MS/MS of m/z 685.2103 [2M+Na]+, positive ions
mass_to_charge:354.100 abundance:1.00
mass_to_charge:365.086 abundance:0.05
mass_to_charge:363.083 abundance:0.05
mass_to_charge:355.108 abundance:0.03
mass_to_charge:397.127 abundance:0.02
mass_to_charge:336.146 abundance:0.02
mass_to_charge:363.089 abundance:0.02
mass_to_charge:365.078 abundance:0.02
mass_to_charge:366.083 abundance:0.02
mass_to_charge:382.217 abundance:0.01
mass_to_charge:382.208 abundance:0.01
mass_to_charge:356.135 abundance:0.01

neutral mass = 331.1103
formula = C15H17N5O2S
instrument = Bruker timsTOF Pro 2
collision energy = 20 eV
ccs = 258.6
